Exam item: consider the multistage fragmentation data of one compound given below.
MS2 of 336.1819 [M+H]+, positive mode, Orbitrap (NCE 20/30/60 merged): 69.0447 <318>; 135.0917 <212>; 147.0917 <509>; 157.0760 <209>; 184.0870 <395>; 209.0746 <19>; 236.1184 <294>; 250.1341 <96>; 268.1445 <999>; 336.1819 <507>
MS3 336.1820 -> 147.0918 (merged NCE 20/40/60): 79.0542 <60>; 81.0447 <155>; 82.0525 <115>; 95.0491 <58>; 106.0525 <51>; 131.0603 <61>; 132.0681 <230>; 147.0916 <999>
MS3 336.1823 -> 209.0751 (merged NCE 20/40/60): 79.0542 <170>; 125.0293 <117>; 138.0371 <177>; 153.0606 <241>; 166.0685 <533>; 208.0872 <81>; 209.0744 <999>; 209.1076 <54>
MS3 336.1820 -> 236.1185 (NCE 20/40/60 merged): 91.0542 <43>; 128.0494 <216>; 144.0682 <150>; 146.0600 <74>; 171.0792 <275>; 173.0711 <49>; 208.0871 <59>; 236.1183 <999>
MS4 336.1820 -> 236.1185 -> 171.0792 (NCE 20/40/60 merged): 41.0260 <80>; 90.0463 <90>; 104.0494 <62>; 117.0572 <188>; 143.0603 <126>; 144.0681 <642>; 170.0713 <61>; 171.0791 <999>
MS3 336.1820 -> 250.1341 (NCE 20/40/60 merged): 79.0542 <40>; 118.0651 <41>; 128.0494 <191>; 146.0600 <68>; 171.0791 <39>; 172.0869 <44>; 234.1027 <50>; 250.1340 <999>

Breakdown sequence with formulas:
C19H22N5O+ -(C10H11N3O)-> C9H11N2+
C19H22N5O+ -(C4H8N2O)-> C15H14N3+ -(C5H5)-> C10H9N3+
C19H22N5O+ -(C3H6N2O)-> C16H16N3+
Formula: C19H21N5O
Smiles: OC(c1ncc[nH]1)C1CCN(c2cnc(-c3ccccc3)cn2)CC1
